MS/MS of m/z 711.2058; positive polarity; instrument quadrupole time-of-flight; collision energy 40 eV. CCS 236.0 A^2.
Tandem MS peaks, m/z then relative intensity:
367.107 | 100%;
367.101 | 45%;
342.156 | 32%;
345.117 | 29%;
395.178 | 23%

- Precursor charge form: [2M+Na]+
- Give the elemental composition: C14H15F3N4O3
